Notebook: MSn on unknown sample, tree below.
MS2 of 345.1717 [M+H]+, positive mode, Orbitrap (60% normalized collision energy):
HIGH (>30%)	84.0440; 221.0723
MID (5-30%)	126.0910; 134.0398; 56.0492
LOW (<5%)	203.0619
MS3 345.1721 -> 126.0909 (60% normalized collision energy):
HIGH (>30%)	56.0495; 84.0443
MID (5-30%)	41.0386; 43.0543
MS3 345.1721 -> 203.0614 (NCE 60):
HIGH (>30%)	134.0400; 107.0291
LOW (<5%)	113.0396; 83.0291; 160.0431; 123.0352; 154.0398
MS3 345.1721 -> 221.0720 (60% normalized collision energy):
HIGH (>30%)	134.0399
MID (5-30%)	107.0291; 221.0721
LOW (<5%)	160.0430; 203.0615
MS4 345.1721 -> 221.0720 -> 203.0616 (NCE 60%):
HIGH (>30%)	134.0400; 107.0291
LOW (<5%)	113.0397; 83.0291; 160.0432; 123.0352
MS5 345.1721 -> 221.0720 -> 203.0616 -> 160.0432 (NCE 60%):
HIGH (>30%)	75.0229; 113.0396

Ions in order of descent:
C18H22FN4O2+ -(C11H10FN3O)-> C7H12NO+
C18H22FN4O2+ -(C7H14N2O)-> C11H8FN2O+
Q: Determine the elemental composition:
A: C18H21FN4O2
Q: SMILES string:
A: CC(C)N1CC(NC(=O)c2cc(-c3ccc(F)cc3)n(C)n2)CC1=O
Q: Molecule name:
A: 5-(4-fluorophenyl)-1-methyl-N-[5-oxo-1-(propan-2-yl)pyrrolidin-3-yl]-1H-pyrazole-3-carboxamide
